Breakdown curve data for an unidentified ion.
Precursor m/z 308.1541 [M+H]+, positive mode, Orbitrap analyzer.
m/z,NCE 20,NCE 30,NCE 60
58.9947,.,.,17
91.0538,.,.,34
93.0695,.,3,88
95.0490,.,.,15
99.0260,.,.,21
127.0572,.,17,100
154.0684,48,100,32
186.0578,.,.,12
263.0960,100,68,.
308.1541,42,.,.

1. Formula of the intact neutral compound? C14H21N5OS
2. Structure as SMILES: CN(C)C(=O)c1cn[nH]c1NCc1ncc(C(C)(C)C)s1
